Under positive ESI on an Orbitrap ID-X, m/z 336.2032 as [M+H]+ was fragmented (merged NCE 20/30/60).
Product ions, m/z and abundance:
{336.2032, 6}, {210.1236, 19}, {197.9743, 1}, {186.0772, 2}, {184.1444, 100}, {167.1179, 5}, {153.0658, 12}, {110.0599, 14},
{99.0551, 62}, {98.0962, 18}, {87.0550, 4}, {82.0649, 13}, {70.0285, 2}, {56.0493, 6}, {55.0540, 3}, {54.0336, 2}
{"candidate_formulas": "C16H25N5O3 (+0.5 ppm), C16H33NO2S2 (+1.9 ppm), C13H26FN5O4 (-2.9 ppm); 10 CHNOPSFCl formulas within 5 ppm", "formula": "C16H25N5O3", "fragments": "210.1236 C10H16N3O2+, 184.1444 C9H18N3O+, 153.0658 C7H9N2O2+, 110.0599 C6H8NO+, 99.0551 C4H7N2O+, 98.0962 C6H12N+, 82.0649 C5H8N+, 56.0493 C3H6N+", "rdbe": "7", "smiles": "C(C1CCN(C(=O)NCc2coc(CC)n2)CC1)N1CCNC1=O"}
